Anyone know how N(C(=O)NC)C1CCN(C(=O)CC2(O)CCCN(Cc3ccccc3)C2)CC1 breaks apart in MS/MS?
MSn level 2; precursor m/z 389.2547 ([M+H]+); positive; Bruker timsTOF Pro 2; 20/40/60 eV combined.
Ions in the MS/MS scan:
strong (>30%): 91.0549 [C7H7+] 186.1284 [C13H16N+] 389.2557 [C21H33N4O3+]
medium (5-30%): 96.0815 [C6H10N+] 214.1230 [C14H16NO+] 340.2018 [C20H26N3O2+] 371.2442 [C21H31N4O2+]
weak (<5%): 123.0687 127.0877 [C6H11N2O+] 188.1403 [C8H18N3O2+] 232.1330 [C14H18NO2+] 233.1305 358.2131 [C20H28N3O3+]
